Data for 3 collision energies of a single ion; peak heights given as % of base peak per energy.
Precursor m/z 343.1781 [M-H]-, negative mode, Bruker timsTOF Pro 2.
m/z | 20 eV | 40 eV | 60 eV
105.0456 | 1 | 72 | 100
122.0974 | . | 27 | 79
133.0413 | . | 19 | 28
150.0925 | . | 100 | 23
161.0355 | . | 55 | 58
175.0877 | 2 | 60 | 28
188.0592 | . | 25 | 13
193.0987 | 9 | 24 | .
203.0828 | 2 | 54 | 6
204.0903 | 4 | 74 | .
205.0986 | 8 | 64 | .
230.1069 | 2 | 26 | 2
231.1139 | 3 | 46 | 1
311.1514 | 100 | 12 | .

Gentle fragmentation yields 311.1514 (C17H19N4O2-) as the main ion, while stronger fragmentation makes 105.0456 (C6H5N2-) the main ion.
Q: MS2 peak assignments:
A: 311.1514 C17H19N4O2-; 231.1139 C13H15N2O2-; 230.1069 C13H14N2O2-; 205.0986 C11H13N2O2-; 204.0903 C11H12N2O2-; 203.0828 C11H11N2O2-; 193.0987 C10H13N2O2-; 188.0592 C10H8N2O2-
Q: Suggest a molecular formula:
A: C18H24N4O3
Q: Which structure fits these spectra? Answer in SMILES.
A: COC1CC(c2ncc[nH]2)N(C(=O)c2cc(O)nc(CC(C)C)c2)C1
Q: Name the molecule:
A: 4-[(4R)-2-(1H-imidazol-2-yl)-4-methoxypyrrolidine-1-carbonyl]-6-(2-methylpropyl)pyridin-2-ol
